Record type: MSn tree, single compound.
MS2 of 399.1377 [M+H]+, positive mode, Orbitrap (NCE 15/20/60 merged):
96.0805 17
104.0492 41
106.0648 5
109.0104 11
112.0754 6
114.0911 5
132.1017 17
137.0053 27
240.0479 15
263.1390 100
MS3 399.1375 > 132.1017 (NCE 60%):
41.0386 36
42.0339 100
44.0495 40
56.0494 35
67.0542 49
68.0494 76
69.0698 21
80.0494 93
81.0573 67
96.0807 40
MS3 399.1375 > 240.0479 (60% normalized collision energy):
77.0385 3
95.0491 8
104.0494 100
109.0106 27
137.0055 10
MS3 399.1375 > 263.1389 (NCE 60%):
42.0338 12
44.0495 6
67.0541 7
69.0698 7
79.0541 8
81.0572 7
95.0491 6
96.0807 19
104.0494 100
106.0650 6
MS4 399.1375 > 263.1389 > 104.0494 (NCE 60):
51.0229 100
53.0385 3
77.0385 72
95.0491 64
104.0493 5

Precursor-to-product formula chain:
C21H23N2O4S+ -(C15H9NO2S)-> C6H14NO2+
C21H23N2O4S+ -(C7H13NO3)-> C14H10NOS+
{"formula": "C21H22N2O4S", "smiles": "O=C(C(c1ccccc1)n1sc2ccccc2c1=O)N1CC(CO)C(CO)C1"}
